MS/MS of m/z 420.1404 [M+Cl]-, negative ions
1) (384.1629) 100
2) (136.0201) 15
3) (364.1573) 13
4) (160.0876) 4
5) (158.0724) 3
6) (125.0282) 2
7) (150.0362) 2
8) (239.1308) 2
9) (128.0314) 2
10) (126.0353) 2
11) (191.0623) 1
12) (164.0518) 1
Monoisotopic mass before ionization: 385.1714. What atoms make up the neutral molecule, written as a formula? C20H21F2N5O. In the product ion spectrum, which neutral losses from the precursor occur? ClH (hydrogen chloride) to 384.1629. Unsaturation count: 12. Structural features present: amide; tertiary amine; benzene ring; pyridine; piperidine; aryl fluoride. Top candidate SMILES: C(C)(C(=O)Nc1cc(F)ccc1F)N1CCC(c2nnc3ccccn23)CC1. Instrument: Bruker timsTOF Pro 2. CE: stepped 20/40/60 eV. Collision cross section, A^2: 197.8.
